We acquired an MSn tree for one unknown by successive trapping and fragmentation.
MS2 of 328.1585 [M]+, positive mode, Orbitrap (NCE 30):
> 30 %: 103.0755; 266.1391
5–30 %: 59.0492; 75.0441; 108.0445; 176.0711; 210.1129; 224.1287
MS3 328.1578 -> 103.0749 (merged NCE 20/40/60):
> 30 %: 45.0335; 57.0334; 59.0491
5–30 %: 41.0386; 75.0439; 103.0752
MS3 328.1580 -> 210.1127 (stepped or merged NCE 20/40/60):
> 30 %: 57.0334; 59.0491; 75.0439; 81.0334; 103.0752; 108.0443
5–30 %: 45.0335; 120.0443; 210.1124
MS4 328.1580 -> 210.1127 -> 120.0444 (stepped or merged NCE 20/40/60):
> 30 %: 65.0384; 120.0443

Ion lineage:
C16H26NO4S+ -(C11H15NO2S)-> C5H11O2+
C16H26NO4S+ -(C5H10OS)-> C11H16NO3+ -(C4H10O2)-> C7H6NO+
Q: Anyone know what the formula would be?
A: C16H26NO4S+
Q: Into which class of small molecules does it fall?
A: Benzenoids / Phenol ethers
Q: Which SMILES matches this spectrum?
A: CCOCC(O)COc1ccc(NC(=O)CC[S+](C)C)cc1
Q: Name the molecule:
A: Suplatast
